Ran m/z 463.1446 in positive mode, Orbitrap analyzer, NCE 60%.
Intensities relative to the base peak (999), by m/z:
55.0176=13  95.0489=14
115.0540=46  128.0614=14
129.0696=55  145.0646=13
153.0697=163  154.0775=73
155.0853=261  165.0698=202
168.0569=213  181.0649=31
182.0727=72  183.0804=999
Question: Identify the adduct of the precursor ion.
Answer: [M+H]+
Question: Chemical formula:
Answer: C21H20F6N2O3
Question: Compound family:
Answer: Benzenoids > Benzene and substituted derivatives > Diphenylethers
Question: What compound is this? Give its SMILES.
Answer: O=C(OC(C(F)(F)F)C(F)(F)F)N1CCN(Cc2cccc(Oc3ccccc3)c2)CC1
